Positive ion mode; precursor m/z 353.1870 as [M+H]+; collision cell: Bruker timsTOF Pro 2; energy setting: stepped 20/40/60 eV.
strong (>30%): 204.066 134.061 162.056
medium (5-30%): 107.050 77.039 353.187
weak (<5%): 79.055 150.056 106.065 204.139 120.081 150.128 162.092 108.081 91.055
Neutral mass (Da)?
352.1787
Formula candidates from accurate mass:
C21H24N2O3 (+2.9 ppm), C13H28N4O5S (+4.8 ppm), C16H24F4N2O2 (+6.6 ppm), C8H24ClF3N10 (-8.2 ppm); 48 CHNOPSFCl formulas within 10 ppm
Elemental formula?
C21H24N2O3
Write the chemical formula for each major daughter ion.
204.066 C11H10NO3+; 162.056 C9H8NO2+; 150.056 C8H8NO2+; 134.061 C8H8NO+; 107.050 C7H7O+; 106.065 C7H8N+; 79.055 C6H7+; 77.039 C6H5+
Compound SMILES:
CC(C)c1ccc(N(C)C(=O)CCN2C(=O)COc3ccccc32)cc1
